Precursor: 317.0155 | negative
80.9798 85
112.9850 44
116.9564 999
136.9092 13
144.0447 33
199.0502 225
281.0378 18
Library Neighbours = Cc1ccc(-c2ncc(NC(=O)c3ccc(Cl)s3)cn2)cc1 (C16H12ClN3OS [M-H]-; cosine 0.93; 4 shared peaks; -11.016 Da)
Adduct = [M-H]-
Formula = C15H11ClN2O2S
Precursor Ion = C15H10ClN2O2S-
Rdbe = 11
Groups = amide; pyridine; furan; thiophene; aryl chloride
Smiles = O=C(NCc1ccnc(-c2ccco2)c1)c1ccc(Cl)s1
Instrument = Orbitrap ID-X
Collision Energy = 30% (normalized)
